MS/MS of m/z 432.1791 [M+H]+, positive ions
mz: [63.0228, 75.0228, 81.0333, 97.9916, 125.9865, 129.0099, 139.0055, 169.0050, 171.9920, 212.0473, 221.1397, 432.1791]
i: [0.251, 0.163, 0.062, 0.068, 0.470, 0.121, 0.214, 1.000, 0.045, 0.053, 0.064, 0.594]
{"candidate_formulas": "C21H34ClNO2S2 (-0.3 ppm), C21H26ClN5O3 (-1.4 ppm), C14H32Cl2N7O2P (-3.2 ppm), C14H31ClFN7OS2 (+3.3 ppm), C26H25NO5 (-3.4 ppm); 72 CHNOPSFCl formulas within 5 ppm", "formula": "C21H26ClN5O3", "fragments": "169.0050 C8H6ClO2+; 129.0099 C6H6ClO+; 75.0228 C6H3+", "smiles": "C1CN(c2cc(C)nc(N3CCN(C(=O)c4cc(Cl)ccc4OC)CC3)n2)CCO1", "instrument": "Orbitrap ID-X, MSn scans merged into one pseudo-MS2", "collision_energy": "stepped or merged NCE 20/40/45/60"}
